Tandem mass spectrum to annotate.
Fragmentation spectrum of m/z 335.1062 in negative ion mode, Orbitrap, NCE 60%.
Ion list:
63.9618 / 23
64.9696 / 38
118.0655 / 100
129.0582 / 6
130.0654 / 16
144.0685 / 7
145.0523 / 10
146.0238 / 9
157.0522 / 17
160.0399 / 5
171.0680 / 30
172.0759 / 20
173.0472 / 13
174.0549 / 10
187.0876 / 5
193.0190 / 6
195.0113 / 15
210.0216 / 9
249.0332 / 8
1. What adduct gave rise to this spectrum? [M-H]-
2. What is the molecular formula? C16H20N2O4S
3. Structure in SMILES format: Cc1noc(C)c1-c1ccc(S(=O)(=O)NCC2CCCO2)cc1
4. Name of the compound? 4-(3,5-DIMETHYL-1,2-OXAZOL-4-YL)-N-[(OXOLAN-2-YL)METHYL]BENZENE-1-SULFONAMIDE
